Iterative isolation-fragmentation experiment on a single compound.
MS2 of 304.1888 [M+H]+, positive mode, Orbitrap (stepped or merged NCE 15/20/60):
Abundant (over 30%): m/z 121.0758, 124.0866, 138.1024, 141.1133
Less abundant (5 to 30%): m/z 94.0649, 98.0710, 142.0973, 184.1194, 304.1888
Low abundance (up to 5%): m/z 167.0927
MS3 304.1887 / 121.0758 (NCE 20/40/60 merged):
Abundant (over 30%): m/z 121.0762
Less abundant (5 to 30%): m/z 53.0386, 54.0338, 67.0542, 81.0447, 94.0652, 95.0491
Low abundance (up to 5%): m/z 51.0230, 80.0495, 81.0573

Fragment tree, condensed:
C14H22N7O+, minus C7H13N5O gives C7H9N2+
Formula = C14H21N7O
Smiles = CCc1nc(C(C)NC(=O)NC2CCCc3cn[nH]c32)n[nH]1
